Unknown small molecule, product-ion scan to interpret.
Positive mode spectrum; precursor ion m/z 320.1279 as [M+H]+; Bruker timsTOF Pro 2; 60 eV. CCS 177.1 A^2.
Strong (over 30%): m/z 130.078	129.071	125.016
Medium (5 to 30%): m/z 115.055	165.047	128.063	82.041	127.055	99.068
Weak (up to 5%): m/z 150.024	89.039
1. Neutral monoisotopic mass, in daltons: 319.1200
2. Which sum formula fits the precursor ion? C15H19ClN5O+
3. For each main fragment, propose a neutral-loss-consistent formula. 130.078 C10H10+; 129.071 C10H9+; 125.016 C7H6Cl+
4. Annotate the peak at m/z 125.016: C7H6Cl+
5. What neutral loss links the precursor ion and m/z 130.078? C5H9ClN5O
6. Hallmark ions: 125.016 = chlorobenzyl
7. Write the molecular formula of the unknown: C15H18ClN5O
8. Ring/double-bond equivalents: 9
9. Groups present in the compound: urea, benzene ring, aryl chloride
10. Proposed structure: c1cc2c(cc1Cl)C(n1cc(CNC(=O)NC)nn1)CCC2
